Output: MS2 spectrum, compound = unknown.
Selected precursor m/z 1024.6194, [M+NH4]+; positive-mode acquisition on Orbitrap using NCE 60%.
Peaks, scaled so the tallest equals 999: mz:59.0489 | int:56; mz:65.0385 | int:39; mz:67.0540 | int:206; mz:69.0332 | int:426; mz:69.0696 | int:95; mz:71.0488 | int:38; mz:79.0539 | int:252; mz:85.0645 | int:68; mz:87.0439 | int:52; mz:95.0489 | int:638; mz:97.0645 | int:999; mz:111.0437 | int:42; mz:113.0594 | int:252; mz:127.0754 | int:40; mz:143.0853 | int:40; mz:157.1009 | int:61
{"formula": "C54H86O17", "smiles": "C1(C(C)=O)CCC2(O)C3CC=C4CC(OC5CC(OC)C(OC6CC(OC)C(OC7CC(OC)C(OC8CC(OC)C(O)C(C)O8)C(C)O7)C(C)O6)C(C)O5)CCC4(C)C3CC(OC(=O)C(C)=CC)C12C"}
